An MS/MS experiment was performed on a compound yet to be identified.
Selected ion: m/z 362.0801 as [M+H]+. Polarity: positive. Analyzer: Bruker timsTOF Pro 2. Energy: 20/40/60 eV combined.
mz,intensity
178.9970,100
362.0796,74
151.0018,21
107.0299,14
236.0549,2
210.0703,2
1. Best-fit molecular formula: C17H16FN3OS2
2. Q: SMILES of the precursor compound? O=C(c1cc2cc(F)ccc2s1)N1CCCN(c2nccs2)CC1
